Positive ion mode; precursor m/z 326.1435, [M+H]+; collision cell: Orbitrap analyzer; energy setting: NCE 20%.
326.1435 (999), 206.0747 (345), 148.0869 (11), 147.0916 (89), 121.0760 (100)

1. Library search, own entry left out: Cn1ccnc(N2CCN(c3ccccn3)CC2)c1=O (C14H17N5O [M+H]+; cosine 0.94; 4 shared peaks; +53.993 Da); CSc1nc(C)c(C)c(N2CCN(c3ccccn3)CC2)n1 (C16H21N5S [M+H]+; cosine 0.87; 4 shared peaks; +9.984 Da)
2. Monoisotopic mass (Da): 325.1361
3. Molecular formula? C17H19N5S
4. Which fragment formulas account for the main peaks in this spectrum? 206.0747 C10H12N3S+, 147.0916 C9H11N2+, 121.0760 C7H9N2+
5. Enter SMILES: CCc1cc2c(N3CCN(c4ccccn4)CC3)ncnc2s1
